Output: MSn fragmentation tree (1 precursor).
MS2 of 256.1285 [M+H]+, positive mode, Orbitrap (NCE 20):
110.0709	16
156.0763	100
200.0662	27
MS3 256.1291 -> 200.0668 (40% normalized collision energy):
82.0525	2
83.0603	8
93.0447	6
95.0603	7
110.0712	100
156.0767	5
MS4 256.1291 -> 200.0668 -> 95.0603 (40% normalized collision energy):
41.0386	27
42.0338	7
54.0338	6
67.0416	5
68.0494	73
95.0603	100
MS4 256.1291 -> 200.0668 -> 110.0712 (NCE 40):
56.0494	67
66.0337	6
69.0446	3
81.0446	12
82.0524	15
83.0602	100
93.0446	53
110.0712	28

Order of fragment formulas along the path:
C11H18N3O4+ -(C4H8)-> C7H10N3O4+ -(C2H3NO4)-> C5H7N2+
C11H18N3O4+ -(C4H8)-> C7H10N3O4+ -(C2H2O4)-> C5H8N3+
formula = C11H17N3O4
class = Carboxylic acids and derivatives / Amino acids, peptides, and analogues
smiles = CC(C)(C)OC(=O)NC(Cc1cnc[nH]1)C(=O)O
name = Boc-His-OH
